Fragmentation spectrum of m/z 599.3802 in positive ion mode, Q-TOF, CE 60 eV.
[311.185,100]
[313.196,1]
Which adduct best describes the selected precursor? [2M+Na]+
Which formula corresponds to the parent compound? C16H24N4O
